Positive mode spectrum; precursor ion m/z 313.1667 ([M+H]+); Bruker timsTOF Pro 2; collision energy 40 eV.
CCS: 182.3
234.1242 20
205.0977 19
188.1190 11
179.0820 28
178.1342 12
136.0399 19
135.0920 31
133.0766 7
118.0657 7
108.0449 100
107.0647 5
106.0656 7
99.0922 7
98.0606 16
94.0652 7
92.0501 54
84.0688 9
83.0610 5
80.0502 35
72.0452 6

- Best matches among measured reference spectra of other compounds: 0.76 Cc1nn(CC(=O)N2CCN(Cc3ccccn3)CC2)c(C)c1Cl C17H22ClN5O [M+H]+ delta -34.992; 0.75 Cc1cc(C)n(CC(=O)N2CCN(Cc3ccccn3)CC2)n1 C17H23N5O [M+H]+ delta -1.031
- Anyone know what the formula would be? C17H20N4O2
- Predicted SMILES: C(=O)(c1cc(C2CC2)no1)N1CCN(Cc2ccccn2)CC1
